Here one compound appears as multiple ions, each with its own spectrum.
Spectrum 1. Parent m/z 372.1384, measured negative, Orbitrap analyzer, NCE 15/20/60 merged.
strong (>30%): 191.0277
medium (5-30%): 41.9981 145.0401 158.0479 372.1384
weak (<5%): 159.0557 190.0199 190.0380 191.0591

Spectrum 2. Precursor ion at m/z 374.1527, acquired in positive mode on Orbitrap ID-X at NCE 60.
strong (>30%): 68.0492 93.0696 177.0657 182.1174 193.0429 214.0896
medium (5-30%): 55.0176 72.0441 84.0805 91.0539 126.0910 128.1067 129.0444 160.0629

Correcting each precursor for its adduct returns 373.1457 from 372.1384 as [M-H]-, 373.1454 from 374.1527 as [M+H]+.
formula: C19H23N3O3S
fragments: from the [M-H]- precursor, 191.0277 C9H7N2OS-, 159.0557 C9H7N2O-, 158.0479 C9H6N2O-, 145.0401 C8H5N2O-, 41.9981 CNO-
smiles: O=C(CCSCc1nc(=O)c2ccccc2[nH]1)N1C2CCC1CC(O)C2
name: 2-{[(3-{3-hydroxy-8-azabicyclo[3.2.1]octan-8-yl}-3-oxopropyl)sulfanyl]methyl}-3,4-dihydroquinazolin-4-one
